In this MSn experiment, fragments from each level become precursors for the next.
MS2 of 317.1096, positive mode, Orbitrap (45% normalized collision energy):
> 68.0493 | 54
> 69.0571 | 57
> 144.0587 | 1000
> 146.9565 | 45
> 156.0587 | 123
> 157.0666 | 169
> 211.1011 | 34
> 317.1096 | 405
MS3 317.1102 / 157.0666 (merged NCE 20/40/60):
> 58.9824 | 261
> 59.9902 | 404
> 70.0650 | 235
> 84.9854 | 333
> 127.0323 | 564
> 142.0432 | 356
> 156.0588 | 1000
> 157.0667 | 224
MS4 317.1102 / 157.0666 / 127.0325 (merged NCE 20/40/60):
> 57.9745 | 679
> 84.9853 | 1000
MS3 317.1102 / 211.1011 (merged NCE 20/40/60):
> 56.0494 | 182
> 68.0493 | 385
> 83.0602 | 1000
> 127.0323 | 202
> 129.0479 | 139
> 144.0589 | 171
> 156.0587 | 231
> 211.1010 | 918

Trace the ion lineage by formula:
C12H21N4O2S2+, minus C6H10NO2S gives C6H11N3S+, minus CH4N gives C5H7N2S+
C12H21N4O2S2+, minus C3H6O2S gives C9H15N4S+
{"adduct": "[M+H]+", "formula": "C12H20N4O2S2", "smiles": "CC(C)c1nnc(N2CCN(S(=O)(=O)C3CC3)CC2)s1"}
